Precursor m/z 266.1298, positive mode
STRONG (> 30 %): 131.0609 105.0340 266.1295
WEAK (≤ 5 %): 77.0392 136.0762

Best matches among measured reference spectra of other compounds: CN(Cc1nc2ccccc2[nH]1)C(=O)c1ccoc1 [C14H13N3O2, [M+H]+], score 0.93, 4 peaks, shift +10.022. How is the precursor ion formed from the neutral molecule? [M+H]+. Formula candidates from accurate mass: C14H20NO2P (-2.4 ppm), C16H15N3O (+3.8 ppm), C9H12FN9 (+9.6 ppm); 13 CHNOPSFCl formulas within 10 ppm. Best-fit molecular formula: C16H15N3O. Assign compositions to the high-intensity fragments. 131.0609 C8H7N2+; 105.0340 C7H5O+; 77.0392 C6H5+. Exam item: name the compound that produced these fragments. N-[(1H-1,3-benzodiazol-2-yl)methyl]-N-methylbenzamide. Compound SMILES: CN(Cc1nc2ccccc2[nH]1)C(=O)c1ccccc1. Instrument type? Bruker timsTOF Pro 2. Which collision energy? 20 eV. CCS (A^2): 164.8.
